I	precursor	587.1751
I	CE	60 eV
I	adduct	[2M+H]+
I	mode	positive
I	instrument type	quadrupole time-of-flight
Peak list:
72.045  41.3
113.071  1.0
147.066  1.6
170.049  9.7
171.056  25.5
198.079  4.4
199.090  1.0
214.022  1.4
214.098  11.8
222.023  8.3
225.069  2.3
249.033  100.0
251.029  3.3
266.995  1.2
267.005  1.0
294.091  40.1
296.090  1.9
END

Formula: C13H15N3O3S
Smiles: CN(C)C(=O)c1cnn(-c2ccccc2S(C)(=O)=O)c1
